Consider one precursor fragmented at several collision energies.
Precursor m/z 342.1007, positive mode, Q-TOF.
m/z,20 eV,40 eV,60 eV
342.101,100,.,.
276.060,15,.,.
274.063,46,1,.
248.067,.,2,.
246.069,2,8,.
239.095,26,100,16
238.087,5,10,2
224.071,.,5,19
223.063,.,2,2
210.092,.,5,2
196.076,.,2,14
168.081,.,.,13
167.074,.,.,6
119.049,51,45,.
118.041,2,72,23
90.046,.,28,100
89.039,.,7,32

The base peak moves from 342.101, C18H17ClN3O2+, at the lowest energy to 90.046, C7H6+, at the highest.
ADDUCT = [M+H]+
FRAGMENTS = 274.063 C15H13ClNO2+; 238.087 C15H12NO2+; 224.071 C14H10NO2+; 196.076 C13H10NO+; 119.049 C8H7O+; 90.046 C7H6+; 89.039 C7H5+
FORMULA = C18H16ClN3O2
NAME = N-(2-chloro-5-methoxyphenyl)-4-[(1H-imidazol-1-yl)methyl]benzamide
SMILES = COc1ccc(Cl)c(NC(=O)c2ccc(Cn3ccnc3)cc2)c1
